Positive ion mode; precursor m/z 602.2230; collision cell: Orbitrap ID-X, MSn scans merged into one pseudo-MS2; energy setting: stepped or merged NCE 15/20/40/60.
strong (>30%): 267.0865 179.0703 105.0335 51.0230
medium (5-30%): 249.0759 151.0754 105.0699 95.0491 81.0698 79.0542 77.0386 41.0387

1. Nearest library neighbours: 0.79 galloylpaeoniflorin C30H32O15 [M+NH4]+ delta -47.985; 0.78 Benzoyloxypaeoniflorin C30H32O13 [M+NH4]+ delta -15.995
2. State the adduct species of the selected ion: [M+NH4]+
3. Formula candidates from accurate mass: C30H32O12 (-0.3 ppm), C23H38ClN2O11P (-1.7 ppm), C25H35F3O10S (-1.9 ppm), C17H38Cl2N8O8S (-3.2 ppm), C23H28F3N8O5P (+3.3 ppm); 372 CHNOPSFCl formulas within 5 ppm
4. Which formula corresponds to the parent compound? C30H32O12
5. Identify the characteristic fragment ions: 105.0335 = benzoyl; 77.0386 = phenyl
6. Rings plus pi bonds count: 15
7. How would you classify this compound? Prenol lipids / Terpene glycosides
8. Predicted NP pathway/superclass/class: Terpenoids; Monoterpenoids
9. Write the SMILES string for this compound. CC12CC3(O)OC(O1)C1(COC(=O)c4ccccc4)C3CC21OC1OC(COC(=O)c2ccccc2)C(O)C(O)C1O
10. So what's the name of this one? Benzoylpaeoniflorin
11. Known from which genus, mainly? Paeonia
